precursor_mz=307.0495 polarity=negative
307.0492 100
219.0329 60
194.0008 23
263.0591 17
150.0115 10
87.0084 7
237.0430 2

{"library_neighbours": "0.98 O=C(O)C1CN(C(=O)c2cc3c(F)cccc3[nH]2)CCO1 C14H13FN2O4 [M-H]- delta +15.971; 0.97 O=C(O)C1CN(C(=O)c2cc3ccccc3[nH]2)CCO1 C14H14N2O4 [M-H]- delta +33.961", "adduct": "[M-H]-", "formula": "C14H13ClN2O4", "neutral_losses": "CO2 (carbon dioxide) to 263.0591", "groups": "carboxylic acid; amide; benzene ring; indole; morpholine; aryl chloride", "smiles": "O=C(O)C1CN(C(=O)c2cc3cc(Cl)ccc3[nH]2)CCO1", "name": "4-(5-chloro-1H-indole-2-carbonyl)morpholine-2-carboxylic acid", "instrument": "Bruker timsTOF Pro 2", "collision_energy": "20 eV", "ccs": "167.2"}
